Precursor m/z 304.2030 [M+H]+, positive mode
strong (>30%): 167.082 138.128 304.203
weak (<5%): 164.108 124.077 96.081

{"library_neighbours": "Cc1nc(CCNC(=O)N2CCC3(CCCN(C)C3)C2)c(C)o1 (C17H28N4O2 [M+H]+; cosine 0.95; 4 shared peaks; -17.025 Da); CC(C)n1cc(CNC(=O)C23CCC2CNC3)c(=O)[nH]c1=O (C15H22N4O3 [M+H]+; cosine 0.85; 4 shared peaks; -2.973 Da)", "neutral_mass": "303.1947", "formula": "C17H25N3O2", "smiles": "Cc1nc(CCNC(=O)N2C3CCC2CC2(CC2)C3)c(C)o1", "name": "N-[2-(2,5-dimethyl-1,3-oxazol-4-yl)ethyl]-8-azaspiro[bicyclo[3.2.1]octane-3,1'-cyclopropane]-8-carboxamide", "instrument": "Bruker timsTOF Pro 2", "collision_energy": "20 eV", "ccs": "176.5"}
